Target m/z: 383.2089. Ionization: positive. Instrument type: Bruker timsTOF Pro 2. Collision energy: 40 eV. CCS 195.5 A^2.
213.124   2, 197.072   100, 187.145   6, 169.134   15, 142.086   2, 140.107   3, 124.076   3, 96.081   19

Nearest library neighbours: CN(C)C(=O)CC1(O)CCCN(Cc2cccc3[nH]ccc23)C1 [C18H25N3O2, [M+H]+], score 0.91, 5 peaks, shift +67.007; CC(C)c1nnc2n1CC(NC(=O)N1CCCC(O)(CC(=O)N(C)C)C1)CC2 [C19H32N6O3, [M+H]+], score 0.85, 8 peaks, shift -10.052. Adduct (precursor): [M+H]+. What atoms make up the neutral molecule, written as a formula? C21H26N4O3. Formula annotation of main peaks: 197.072 C12H9N2O+, 187.145 C9H19N2O2+, 169.134 C9H17N2O+, 96.081 C6H10N+. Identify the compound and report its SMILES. c1(-c2cc(NC(=O)N3CCCC(O)(CC(=O)N(C)C)C3)ccn2)ccccc1.
